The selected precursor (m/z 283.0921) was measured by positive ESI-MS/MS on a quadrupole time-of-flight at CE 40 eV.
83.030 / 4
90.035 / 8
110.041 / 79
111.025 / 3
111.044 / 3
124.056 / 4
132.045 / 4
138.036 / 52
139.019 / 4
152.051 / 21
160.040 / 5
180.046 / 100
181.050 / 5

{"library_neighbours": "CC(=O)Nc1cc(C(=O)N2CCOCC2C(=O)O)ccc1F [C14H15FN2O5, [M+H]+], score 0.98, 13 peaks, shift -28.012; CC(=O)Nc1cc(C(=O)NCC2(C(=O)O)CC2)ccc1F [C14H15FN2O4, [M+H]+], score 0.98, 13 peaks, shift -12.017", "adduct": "[M+H]+", "candidate_formulas": "C13H12F6 (+1.8 ppm), C13H15FN2O2S (+3.5 ppm), C13H10N6O2 (-6.0 ppm); 36 CHNOPSFCl formulas within 10 ppm", "formula": "C13H15FN2O2S", "precursor_ion": "C13H16FN2O2S+", "smiles": "CC(=O)Nc1cc(C(=O)N2CCSCC2)ccc1F", "name": "N-[2-fluoro-5-(thiomorpholine-4-carbonyl)phenyl]acetamide"}
